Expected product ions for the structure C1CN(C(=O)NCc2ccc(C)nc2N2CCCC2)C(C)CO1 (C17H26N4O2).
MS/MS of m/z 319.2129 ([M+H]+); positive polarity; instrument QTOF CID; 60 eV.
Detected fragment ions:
# +++, over 30%
77.039,79.054,106.066,175.124
# ++, 5 to 30%
70.029,92.050,121.076,133.077,145.077,147.092,159.092,160.100,161.108,163.123,173.107
# +, up to 5%
108.081,120.081,158.096
Ion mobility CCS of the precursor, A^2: 180.1
